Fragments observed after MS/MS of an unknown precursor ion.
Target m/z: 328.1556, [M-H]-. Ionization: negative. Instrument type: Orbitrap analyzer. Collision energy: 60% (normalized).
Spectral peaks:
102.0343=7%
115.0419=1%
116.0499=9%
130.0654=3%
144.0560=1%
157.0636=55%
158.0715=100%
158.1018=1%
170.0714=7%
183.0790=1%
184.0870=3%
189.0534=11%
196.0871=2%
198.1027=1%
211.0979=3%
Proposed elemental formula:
C20H19N5
In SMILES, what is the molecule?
c1(CN2CCCC2c2nc(-c3ccccc3)n[nH]2)ccc(C#N)cc1
